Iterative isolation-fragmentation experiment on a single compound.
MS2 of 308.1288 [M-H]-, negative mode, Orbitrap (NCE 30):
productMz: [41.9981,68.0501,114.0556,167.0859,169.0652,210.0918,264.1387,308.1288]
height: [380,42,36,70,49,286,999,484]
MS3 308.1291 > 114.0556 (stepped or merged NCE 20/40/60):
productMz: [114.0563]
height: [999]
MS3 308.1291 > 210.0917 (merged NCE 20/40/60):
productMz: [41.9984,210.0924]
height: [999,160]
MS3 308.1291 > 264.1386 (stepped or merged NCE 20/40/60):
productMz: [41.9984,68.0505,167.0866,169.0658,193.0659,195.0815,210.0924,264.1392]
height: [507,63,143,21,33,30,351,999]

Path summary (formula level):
C19H18NO3- -(C14H10O)-> C5H8NO2-
C19H18NO3- -(C5H6O2)-> C14H12NO-
C19H18NO3- -(CO2)-> C18H18NO-
Formula	C19H19NO3
Smiles	O=C(O)C1CCN(C(=O)C2CC2c2ccc3ccccc3c2)C1
